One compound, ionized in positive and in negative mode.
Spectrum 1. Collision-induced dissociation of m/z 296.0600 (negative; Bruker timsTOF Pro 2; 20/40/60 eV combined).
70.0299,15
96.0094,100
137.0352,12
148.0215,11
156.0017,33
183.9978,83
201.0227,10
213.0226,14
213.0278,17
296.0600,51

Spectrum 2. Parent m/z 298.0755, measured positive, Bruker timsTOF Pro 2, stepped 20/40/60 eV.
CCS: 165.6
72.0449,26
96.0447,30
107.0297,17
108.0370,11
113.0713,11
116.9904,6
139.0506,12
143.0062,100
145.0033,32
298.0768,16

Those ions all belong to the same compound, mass 297.0673 from 296.0600 as [M-H]-, 297.0682 from 298.0755 as [M+H]+.
Q: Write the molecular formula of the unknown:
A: C13H13ClFN3O2
Q: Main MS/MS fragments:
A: from the [M-H]- precursor, 183.9978 C8H4ClFNO-, 156.0017 C7H4ClFN-, 148.0215 C8H3FNO-, 137.0352 C6H5N2O2-, 70.0299 C3H4NO-
Q: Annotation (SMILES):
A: Cc1cc(CNC(=O)NCc2ccc(F)c(Cl)c2)on1
Q: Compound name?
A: 1-[(3-chloro-4-fluorophenyl)methyl]-3-[(3-methyl-1,2-oxazol-5-yl)methyl]urea
